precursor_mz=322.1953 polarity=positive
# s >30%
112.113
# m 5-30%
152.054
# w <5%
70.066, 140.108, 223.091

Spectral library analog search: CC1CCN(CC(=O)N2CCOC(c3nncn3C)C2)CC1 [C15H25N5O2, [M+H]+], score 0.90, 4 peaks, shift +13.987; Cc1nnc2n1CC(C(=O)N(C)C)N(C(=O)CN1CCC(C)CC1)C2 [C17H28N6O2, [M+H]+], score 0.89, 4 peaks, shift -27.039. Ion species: [M+H]+. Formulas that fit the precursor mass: C17H27N3OS (+1.7 ppm), C14H28FN3O2S (-1.9 ppm), C22H24FN (-3.9 ppm), C10H24FN9S (+6.5 ppm), C14H31N3OS2 (-8.8 ppm); 18 CHNOPSFCl formulas within 10 ppm. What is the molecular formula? C17H27N3OS. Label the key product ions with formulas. 152.054 C8H10NS+, 112.113 C7H14N+. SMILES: CC1CCN(CC(=O)N(C)Cc2nc3c(s2)CCCC3)CC1. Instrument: Bruker timsTOF Pro 2. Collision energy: 40 eV. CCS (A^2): 179.9.
